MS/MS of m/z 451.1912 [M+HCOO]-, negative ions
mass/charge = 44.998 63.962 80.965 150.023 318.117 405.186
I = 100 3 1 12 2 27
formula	C21H30N2O4S
fragments	405.186 C21H29N2O4S-; 150.023 C4H8NO3S-; 63.962 O2S-
neutral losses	CH2O2 (formic acid from the adduct) to 405.186
rdbe	8
groups	amide; sulfonamide; benzene ring; morpholine
smiles	C1C2CCC1C(CC(=O)NCc1ccccc1CS(=O)(=O)N1CCOCC1)C2
instrument	Orbitrap ID-X
collision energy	NCE 20
